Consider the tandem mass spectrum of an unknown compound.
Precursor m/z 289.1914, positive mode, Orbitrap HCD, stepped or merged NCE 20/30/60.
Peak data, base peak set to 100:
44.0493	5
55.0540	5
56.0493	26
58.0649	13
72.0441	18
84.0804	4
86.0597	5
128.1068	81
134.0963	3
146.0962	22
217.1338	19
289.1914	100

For [M+H]+ the neutral molecule weighs 289.1914 - 1.0073 = 288.1841.
Mass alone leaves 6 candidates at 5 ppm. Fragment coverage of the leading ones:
C10H24N8S -1.2 ppm, 28%
C17H24N2O2 +1.2 ppm, 100%
C14H25FN2O3 -2.8 ppm, 78%
C12H25ClN6 +4.2 ppm, 36%
Fragment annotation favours C17H24N2O2, with a +1.2 ppm error and RDBE of 7.
Main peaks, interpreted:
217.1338 C13H17N2O+, loss of C4H8O
146.0962 C10H12N+, loss of C7H13NO2
128.1068 C7H14NO+, loss of C10H11NO
72.0441 C3H6NO+, loss of C14H19NO
56.0493 C3H6N+, loss of C14H19NO2
Fragment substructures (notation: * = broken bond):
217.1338 *CCN(*)CC(=O)Nc1ccc2c(c1)CCC2
128.1068 *CN1CCOCC1(C)C
In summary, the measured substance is CC1(C)COCCN1CC(=O)Nc1ccc2c(c1)CCC2, of composition C17H24N2O2.
